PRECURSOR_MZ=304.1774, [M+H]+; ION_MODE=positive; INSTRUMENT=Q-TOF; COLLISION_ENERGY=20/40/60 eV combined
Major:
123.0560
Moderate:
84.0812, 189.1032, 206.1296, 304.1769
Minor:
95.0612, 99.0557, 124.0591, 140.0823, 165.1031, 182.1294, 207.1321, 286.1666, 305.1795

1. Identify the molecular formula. C15H21N5O2
2. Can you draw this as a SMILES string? Cc1[nH]nc(C(=O)NC2CCCC2Oc2cnn(C)c2)c1C
